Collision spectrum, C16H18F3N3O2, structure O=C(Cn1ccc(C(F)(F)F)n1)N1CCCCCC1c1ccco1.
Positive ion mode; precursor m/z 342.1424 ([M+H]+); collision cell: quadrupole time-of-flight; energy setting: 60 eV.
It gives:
x=149.032 | intensity=100 | label=C5H4F3N2+
x=84.081 | intensity=63 | label=C5H10N+
x=96.081 | intensity=36 | label=C6H10N+
x=101.020 | intensity=27
x=77.039 | intensity=22 | label=C6H5+
x=81.034 | intensity=21 | label=C5H5O+
x=91.055 | intensity=19
x=79.055 | intensity=16 | label=C6H7+
x=99.036 | intensity=15 | label=C4H4FN2+
x=129.026 | intensity=11 | label=C5H3F2N2+
x=102.016 | intensity=8 | label=C4H2F2N+
x=75.005 | intensity=6
x=79.030 | intensity=5
x=122.022 | intensity=5
x=93.070 | intensity=4 | label=C7H9+
x=116.062 | intensity=4
x=115.054 | intensity=3 | label=C9H7+
x=107.050 | intensity=3
x=81.070 | intensity=3 | label=C6H9+
x=105.071 | intensity=3
